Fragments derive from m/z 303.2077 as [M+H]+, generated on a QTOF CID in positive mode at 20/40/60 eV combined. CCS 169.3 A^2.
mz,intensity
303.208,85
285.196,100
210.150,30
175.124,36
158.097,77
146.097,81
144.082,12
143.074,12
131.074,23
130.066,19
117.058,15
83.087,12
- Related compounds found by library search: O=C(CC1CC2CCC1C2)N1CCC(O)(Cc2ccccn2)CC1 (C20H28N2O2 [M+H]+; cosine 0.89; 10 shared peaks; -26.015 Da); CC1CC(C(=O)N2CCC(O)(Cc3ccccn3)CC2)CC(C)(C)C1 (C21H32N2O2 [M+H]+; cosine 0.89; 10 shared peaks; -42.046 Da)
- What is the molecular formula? C18H26N2O2
- SMILES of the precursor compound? C=C(C)CC(C)C(=O)N1CCC(O)(Cc2ccccn2)CC1
